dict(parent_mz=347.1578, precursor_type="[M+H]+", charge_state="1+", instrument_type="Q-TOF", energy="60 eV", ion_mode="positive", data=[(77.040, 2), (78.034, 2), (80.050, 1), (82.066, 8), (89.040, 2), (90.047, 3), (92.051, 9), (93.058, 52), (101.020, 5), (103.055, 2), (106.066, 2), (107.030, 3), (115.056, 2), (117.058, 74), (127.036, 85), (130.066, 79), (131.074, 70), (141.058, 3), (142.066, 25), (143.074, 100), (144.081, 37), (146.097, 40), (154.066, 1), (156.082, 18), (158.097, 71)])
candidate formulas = C13H26Cl2F2N4 (+0.8 ppm), C9H21F3N8OS (-1.7 ppm), C19H20F2N2O2 (+3.6 ppm), C11H28Cl2N6S (+9.3 ppm); 65 CHNOPSFCl formulas within 10 ppm
formula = C19H20F2N2O2
rdbe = 10
name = 2-(3,4-difluorophenyl)-1-{4-hydroxy-4-[(pyridin-2-yl)methyl]piperidin-1-yl}ethan-1-one
smiles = c1cccc(CC2(O)CCN(C(=O)Cc3ccc(F)c(F)c3)CC2)n1
